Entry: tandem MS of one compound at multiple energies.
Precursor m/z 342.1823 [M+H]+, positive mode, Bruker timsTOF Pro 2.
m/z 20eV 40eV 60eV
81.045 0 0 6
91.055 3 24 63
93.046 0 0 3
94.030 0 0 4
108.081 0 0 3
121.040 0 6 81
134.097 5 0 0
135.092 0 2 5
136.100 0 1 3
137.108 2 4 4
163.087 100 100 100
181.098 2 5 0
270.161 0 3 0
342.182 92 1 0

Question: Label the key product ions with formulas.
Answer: 163.087 C9H11N2O+, 121.040 C6H5N2O+, 91.055 C7H7+
Question: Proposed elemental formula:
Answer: C19H23N3O3
Question: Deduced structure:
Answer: CC1CCn2ncc(C(=O)N(Cc3ccccc3)C(C)C(=O)O)c2C1
